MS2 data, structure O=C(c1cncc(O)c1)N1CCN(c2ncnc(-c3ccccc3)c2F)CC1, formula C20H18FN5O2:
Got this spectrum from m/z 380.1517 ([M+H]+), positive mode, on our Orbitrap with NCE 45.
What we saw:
pk 81.0334 2 "C5H5O+" | pk 94.0286 13 "C5H4NO+" | pk 112.0391 10 | pk 122.0235 100 "C6H4NO2+" | pk 165.0660 3 "C8H9N2O2+" |
pk 191.0815 28 "C10H11N2O2+" | pk 216.0935 7 "C12H11FN3+" | pk 259.1356 24 "C14H16FN4+" | pk 380.1519 12 "C20H19FN5O2+"
